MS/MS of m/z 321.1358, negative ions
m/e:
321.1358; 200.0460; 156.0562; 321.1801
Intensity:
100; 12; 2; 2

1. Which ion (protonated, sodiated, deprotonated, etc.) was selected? [M-H]-
2. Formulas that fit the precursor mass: C18H18N4O2 (+0.3 ppm), C12H23ClF4N2O (-1.3 ppm), C18H26OS2 (+1.8 ppm); 20 CHNOPSFCl formulas within 5 ppm
3. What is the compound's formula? C18H18N4O2
4. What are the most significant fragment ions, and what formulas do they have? 200.0460 C10H6N3O2-
5. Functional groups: amide, benzene ring, pyrazole
6. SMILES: Cc1cccc(C)c1NC(=O)CNC(=O)c1ccc2[nH]ncc2c1
7. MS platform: Orbitrap ID-X
8. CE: NCE 20
